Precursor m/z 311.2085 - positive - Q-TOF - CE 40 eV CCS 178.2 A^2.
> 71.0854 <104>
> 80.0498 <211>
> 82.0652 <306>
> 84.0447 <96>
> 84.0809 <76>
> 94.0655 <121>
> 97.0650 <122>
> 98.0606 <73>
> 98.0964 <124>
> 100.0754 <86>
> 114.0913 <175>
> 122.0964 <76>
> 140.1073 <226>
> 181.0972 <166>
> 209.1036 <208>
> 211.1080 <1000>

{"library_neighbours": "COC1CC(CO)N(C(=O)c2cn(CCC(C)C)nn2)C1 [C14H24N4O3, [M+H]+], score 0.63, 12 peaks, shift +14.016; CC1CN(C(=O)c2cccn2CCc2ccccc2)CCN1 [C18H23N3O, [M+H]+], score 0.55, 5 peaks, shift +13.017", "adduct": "[M+H]+", "formula": "C15H26N4O3", "precursor_ion": "C15H27N4O3+", "fragments": "209.1036 C9H13N4O2+, 114.0913 C6H12NO+, 98.0964 C6H12N+, 82.0652 C5H8N+, 80.0498 C5H6N+", "smiles": "COCC1CC(OC)CN1C(=O)c1cn(CCC(C)C)nn1", "name": "4-[(2S,4S)-4-methoxy-2-(methoxymethyl)pyrrolidine-1-carbonyl]-1-(3-methylbutyl)-1H-1,2,3-triazole"}
